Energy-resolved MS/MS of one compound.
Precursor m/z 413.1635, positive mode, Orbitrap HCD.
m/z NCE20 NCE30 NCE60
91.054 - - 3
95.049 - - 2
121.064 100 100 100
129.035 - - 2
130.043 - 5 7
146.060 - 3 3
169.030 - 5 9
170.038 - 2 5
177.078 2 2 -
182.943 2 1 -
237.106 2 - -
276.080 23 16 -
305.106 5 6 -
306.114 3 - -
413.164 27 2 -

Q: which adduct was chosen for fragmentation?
[M+H]+
Which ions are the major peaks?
276.080 C13H14N3O2S+; 121.064 C8H9O+
What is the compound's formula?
C21H24N4O3S
SMILES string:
COc1ccc(CNC(=O)CSc2nnc(COc3ccccc3C)n2C)cc1
Compound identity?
N-(4-methoxybenzyl)-2-({4-methyl-5-[(2-methylphenoxy)methyl]-4H-1,2,4-triazol-3-yl}sulfanyl)acetamide
